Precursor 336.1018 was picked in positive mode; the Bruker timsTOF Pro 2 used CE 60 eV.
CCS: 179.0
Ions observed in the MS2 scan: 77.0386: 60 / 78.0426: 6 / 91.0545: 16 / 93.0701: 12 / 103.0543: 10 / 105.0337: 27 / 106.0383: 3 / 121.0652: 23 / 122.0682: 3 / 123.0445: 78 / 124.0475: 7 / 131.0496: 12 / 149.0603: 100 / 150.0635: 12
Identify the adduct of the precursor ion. [M+H]+
Give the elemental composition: C15H17N3O4S
Putative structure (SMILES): COC(=O)CCc1nnc(NCc2ccc3c(c2)OCCO3)s1
